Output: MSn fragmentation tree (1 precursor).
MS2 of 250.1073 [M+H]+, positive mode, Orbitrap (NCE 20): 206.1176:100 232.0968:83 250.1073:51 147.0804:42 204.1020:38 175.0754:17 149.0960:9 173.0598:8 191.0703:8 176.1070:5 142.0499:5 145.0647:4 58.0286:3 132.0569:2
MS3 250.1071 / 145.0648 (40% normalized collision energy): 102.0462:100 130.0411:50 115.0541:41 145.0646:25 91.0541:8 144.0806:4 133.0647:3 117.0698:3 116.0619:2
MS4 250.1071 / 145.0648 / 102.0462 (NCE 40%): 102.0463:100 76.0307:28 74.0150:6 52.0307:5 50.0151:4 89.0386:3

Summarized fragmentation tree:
C13H16NO4+, minus C3H7NO3 gives C10H9O+, minus C2H3O gives C8H6+
{"formula": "C13H15NO4", "smiles": "COc1ccc(C2C(C(=O)O)CC(=O)N2C)cc1"}
